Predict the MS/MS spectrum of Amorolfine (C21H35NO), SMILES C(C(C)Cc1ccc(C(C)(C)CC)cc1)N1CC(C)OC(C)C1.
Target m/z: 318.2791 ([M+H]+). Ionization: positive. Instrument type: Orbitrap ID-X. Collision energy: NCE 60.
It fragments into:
MAJOR (> 30 %) at m/z 98.0961 [C6H12N+] 105.0695 132.0931 [C10H12+] 161.1323 [C12H17+].
MODERATE (5–30 %) at m/z 43.0540 [C3H7+] 71.0852 [C5H11+] 91.0539 [C7H7+] 119.0853 [C9H11+].
